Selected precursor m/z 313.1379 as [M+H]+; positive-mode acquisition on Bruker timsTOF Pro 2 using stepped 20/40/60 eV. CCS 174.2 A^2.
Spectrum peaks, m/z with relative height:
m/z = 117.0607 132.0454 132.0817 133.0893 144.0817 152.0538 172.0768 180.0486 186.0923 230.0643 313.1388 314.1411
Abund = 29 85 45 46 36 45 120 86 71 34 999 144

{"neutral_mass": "312.1296", "formula": "C18H20N2OS", "rdbe": "10", "groups": "amide; benzene ring; thiazole", "smiles": "Cc1nc(CC2CC2)sc1C(=O)N1CCCc2ccccc21"}
